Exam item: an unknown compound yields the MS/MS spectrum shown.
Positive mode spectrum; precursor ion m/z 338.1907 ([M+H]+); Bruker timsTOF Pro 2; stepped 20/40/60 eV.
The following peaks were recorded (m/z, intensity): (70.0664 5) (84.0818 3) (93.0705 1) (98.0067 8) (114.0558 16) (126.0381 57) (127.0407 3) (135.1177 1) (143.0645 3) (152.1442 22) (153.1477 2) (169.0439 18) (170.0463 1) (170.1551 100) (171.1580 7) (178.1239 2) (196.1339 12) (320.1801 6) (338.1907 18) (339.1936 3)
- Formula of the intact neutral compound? C17H27N3O2S
- Any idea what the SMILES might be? C(=O)(NC(CC)c1nccs1)N1CCCC1C1CCCCC1O
